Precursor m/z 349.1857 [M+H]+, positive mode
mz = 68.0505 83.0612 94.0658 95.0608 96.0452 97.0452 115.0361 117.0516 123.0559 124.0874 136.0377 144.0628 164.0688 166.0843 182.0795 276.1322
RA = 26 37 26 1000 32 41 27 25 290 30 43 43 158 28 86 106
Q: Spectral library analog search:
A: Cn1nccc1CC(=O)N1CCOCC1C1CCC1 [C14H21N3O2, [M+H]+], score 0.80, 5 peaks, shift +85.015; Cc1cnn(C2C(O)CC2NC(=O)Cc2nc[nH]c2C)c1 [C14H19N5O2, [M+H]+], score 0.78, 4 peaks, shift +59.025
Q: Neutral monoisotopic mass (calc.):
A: 348.1773
Q: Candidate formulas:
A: C15H23F3N4O2 (+3.2 ppm), C17H24N4O4 (-3.8 ppm), C13H28N6OS2 (+5.2 ppm), C10H24N10O2S (-5.8 ppm), C12H27F3N4O2S (-6.5 ppm); 41 CHNOPSFCl formulas within 10 ppm
Q: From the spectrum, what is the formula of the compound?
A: C15H23F3N4O2
Q: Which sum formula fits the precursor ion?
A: C15H24F3N4O2+
Q: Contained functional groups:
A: amide, alcohol, tertiary amine, piperidine, imidazole, trifluoromethyl
Q: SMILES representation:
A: c1(C(C(=O)N2CCC(CO)(C(F)(F)F)CC2)N(C)C)cncn1C
Q: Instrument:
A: Bruker timsTOF Pro 2
Q: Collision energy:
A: 60 eV
Q: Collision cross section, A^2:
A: 175.8
